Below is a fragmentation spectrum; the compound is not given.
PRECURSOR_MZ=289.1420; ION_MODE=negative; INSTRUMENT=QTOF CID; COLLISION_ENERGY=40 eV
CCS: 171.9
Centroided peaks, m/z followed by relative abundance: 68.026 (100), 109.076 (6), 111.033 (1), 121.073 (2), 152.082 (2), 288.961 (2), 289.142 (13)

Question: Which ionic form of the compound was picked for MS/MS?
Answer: [M-H]-
Question: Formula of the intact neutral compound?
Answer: C13H18N6O2
Question: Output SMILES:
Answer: [nH]1cnc(C(=O)NC2CCOC2c2c(C)nn(C)c2C)n1
Question: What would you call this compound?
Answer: N-[(2R,3S)-2-(1,3,5-trimethyl-1H-pyrazol-4-yl)oxolan-3-yl]-1H-1,2,4-triazole-3-carboxamide
